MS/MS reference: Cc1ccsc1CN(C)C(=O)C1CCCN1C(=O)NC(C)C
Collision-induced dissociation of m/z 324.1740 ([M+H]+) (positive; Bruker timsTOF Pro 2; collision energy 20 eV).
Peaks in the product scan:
[70.0655 0.07 C4H8N+, 111.0270 1.00 C6H7S+, 113.0205 0.02, 129.1017 0.04 C6H13N2O+, 141.1035 0.03 C7H13N2O+, 155.1185 0.18 C8H15N2O+, 175.0983 0.02, 183.1127 0.09 C9H15N2O2+, 239.1237 0.10 C12H19N2OS+, 241.1239 0.03]
CCS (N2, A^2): 255.9
